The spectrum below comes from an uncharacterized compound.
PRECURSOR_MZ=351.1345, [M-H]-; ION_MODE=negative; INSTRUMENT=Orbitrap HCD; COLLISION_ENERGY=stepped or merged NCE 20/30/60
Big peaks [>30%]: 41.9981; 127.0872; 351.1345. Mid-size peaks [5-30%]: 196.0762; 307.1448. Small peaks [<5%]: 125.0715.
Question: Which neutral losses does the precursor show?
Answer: CO2 (carbon dioxide) to 307.1448
Question: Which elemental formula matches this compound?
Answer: C20H20N2O4
Question: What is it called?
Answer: 2'-(4-carbamoylpiperidine-1-carbonyl)-[1,1'-biphenyl]-2-carboxylic acid
Question: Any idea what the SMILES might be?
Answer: NC(=O)C1CCN(C(=O)c2ccccc2-c2ccccc2C(=O)O)CC1
